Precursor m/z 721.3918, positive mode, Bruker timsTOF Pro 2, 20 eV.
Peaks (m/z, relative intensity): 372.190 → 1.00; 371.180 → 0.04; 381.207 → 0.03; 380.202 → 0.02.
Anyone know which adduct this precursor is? [2M+Na]+. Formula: C18H27N3O4. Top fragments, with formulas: 372.190 C18H27N3NaO4+.
